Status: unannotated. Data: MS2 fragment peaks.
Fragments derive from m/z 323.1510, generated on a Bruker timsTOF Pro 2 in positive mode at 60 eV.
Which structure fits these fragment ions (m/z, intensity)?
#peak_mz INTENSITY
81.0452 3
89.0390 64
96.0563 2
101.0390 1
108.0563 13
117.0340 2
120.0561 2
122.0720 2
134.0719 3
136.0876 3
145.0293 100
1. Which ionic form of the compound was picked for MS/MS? [M+H]+
2. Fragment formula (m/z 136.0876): C7H10N3+
3. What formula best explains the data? C18H18N4O2
4. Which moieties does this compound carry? amide; benzene ring; furan
5. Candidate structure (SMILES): O=C(c1cc2ccccc2o1)N1CCCN(c2cccnn2)CC1
6. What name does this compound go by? 1-(1-benzofuran-2-carbonyl)-4-(pyridazin-3-yl)-1,4-diazepane
